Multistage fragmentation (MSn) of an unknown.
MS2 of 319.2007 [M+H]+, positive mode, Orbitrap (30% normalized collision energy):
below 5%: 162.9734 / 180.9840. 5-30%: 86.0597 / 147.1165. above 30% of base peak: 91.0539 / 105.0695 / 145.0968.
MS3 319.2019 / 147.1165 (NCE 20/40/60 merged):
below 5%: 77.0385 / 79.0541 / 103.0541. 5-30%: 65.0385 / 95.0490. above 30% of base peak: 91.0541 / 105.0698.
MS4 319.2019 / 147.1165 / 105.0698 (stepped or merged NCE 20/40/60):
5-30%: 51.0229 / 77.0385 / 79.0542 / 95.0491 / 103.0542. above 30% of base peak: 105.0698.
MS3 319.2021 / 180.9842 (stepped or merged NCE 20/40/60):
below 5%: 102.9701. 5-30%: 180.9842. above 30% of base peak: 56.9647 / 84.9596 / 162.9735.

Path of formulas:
C18H27N2O3+, minus C7H12N2O3 gives C11H15+, minus C3H6 gives C8H9+
- Which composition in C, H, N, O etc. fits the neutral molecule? C18H26N2O3
- Molecular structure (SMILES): CNC(=O)C1CN(C(=O)C(Cc2ccccc2)C(C)C)CCO1
